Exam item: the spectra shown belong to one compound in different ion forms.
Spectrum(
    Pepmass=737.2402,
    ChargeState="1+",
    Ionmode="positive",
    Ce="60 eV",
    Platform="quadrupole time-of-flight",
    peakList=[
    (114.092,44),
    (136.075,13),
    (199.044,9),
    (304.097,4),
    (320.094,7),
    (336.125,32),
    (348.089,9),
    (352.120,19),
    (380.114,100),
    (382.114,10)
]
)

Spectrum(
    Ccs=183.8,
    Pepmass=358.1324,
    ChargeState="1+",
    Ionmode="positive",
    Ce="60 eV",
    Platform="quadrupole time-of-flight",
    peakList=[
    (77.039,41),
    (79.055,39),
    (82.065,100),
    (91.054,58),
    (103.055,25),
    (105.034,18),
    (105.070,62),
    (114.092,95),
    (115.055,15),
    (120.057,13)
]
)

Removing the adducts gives 357.1255 from 737.2402 as [2M+Na]+; 357.1251 from 358.1324 as [M+H]+.
{"formula": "C16H23NO6S", "fragments": "from the [M+H]+ precursor, 114.092 C6H12NO+, 105.070 C8H9+, 91.054 C7H7+, 82.065 C5H8N+, 77.039 C6H5+", "smiles": "c1cc(S(=O)(=O)N2CCCC2(COC)C(=O)O)c(C)c(C)c1OC"}
